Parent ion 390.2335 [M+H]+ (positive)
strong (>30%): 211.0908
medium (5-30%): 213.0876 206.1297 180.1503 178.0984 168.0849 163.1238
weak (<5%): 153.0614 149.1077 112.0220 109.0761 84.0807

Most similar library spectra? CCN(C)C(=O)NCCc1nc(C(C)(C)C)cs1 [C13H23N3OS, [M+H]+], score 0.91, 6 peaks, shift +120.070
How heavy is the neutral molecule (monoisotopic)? 389.2249
What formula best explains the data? C20H31N5OS
Which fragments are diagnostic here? 84.0807 = tetrahydropyridinium (piperidine type)
Annotated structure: CCn1cc(C2CCN(C(=O)NCCc3csc(C(C)(C)C)n3)CC2)cn1
Which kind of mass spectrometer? Bruker timsTOF Pro 2
Collision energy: 40 eV
CCS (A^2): 204.6
